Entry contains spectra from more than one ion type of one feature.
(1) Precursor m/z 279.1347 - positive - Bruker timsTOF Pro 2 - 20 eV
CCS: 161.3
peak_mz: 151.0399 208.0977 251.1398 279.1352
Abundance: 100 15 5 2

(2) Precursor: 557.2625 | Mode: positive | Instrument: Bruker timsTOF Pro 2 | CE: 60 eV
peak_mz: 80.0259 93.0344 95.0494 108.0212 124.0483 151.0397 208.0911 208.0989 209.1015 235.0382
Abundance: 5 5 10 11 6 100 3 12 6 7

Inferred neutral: 278.1274 from 279.1347 as [M+H]+; 278.1276 from 557.2625 as [2M+H]+
1. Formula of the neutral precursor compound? C14H18N2O4
2. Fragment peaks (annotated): from the [2M+H]+ precursor, 208.0989 C11H14NO3+, 151.0397 C8H7O3+, 95.0494 C6H7O+, 93.0344 C6H5O+
3. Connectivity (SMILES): COc1ccc(O)cc1C(=O)N1CCCNC(=O)C1C
4. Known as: 4-(5-hydroxy-2-methoxybenzoyl)-3-methyl-1,4-diazepan-2-one
